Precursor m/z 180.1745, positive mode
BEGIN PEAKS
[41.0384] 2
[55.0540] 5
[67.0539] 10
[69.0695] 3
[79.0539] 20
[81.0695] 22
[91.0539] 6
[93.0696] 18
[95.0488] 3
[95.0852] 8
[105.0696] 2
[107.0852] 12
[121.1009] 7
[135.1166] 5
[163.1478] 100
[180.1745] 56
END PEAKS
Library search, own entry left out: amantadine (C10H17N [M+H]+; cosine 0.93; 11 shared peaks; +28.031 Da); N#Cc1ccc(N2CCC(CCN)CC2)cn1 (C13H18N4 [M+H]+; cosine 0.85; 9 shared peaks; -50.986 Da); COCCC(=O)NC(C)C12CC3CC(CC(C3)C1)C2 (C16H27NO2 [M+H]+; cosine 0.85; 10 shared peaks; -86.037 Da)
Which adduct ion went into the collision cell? [M+H]+
Possible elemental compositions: C12H21N (-1.0 ppm)
Suggest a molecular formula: C12H21N
What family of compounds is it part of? Organonitrogen compounds / Amines
Output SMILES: C1C2CC3CC(C2)CC1(C(C)N)C3
State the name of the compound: rimantadine
MS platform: Orbitrap ID-X
Which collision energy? NCE 20/30/60 merged
